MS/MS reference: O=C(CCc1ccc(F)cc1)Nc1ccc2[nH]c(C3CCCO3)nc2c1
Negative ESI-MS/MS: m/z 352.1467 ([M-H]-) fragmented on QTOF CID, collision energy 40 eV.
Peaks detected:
- Tall [> 30 %]: 201.0912	202.0983 [C11H12N3O-]	322.1377 [C19H17FN3O-]	352.1476 [C20H19FN3O2-]
- Medium [5–30 %]: 145.0647	171.0803	172.0880 [C10H10N3-]
- Short [≤ 5 %]: 132.0558 [C7H6N3-]	146.0717 [C8H8N3-]	157.0641	296.1192 [C20H14N3-]	334.1342 [C20H17FN3O-]
CCS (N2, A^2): 188.9
